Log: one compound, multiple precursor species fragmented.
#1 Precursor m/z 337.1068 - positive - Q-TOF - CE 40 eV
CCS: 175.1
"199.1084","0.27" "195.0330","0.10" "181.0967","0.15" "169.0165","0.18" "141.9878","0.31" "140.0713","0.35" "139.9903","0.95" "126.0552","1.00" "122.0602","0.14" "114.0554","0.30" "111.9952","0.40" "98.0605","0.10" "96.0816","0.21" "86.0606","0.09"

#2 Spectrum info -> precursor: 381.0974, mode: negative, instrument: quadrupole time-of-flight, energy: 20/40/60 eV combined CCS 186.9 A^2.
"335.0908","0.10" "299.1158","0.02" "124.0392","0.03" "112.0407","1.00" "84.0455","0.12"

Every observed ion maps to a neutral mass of 336.0995 from 337.1068 as [M+H]+, 336.0992 from 381.0974 as [M+HCOO]-.
Question: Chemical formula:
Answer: C15H17ClN4O3
Question: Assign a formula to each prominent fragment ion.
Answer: from the [M+HCOO]- precursor, 335.0908 C15H16ClN4O3-; 124.0392 C6H6NO2-; 112.0407 C5H6NO2-; 84.0455 C4H6NO-
Question: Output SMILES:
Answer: O=C1CC(C(=O)NC)CN1C1CN(C(=O)c2cncc(Cl)c2)C1
